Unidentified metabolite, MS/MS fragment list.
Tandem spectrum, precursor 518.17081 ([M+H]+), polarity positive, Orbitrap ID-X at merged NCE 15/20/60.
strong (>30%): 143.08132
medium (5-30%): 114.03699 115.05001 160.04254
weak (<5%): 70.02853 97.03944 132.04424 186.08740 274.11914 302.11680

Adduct [M+H]+ -> M = 518.17081 - 1.0073 = 517.1635 Da
My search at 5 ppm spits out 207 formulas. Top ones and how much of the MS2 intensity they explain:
C29H25F2N3O2S 0.0 ppm, 100%
C19H23F4N9O2S +0.7 ppm, 100%
C23H27N5O7S +0.8 ppm, 100%
C18H30F3N5O5S2 -1.0 ppm, 100%
Candidate C23H27N5O7S preferred (+0.8 ppm, RDBE 13); candidates such as C29H25F2N3O2S achieve the same coverage only with more heteroatom kinds.
Breaking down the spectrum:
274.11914 C14H16N3O3+, loss of C9H12N2O4S
160.04254 C6H10NO2S+, loss of C17H18N4O5
143.08132 C6H11N2O2+, loss of C17H17N3O5S
115.05001 C4H7N2O2+, loss of C19H21N3O5S
114.03699 C5H8NS+, loss of C18H20N4O7
The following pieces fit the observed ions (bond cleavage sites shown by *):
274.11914 *C(NC(=O)N1CCN(CC)C(=O)C1=O)c1ccccc1
160.04254 *C1SC(C)(C)C(C(=O)O)N1*
143.08132 *N1CCN(CC)C(=O)C1=O
115.05001 *N1CCN(*)C(=O)C1=O
Compound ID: piperacillin; molecular formula C23H27N5O7S; SMILES CCN1CCN(C(=O)NC(C(=O)NC2C(=O)N3C2SC(C)(C)C3C(=O)O)c2ccccc2)C(=O)C1=O
Stereochemistry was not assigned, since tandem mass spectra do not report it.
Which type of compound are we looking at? Amino acids, peptides, and analogues
